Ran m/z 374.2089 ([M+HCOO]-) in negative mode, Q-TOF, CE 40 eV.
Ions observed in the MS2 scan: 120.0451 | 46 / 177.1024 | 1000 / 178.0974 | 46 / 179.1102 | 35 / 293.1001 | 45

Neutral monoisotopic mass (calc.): 329.2103. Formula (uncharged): C19H27N3O2. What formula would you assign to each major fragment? 178.0974 C9H12N3O-, 177.1024 C10H13N2O-, 120.0451 C7H6NO-. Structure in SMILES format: O=C(NCC1(C2CC2)CCC1)N1CCN(c2cccc(O)c2)CC1. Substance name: N-[(1-cyclopropylcyclobutyl)methyl]-4-(3-hydroxyphenyl)piperazine-1-carboxamide.
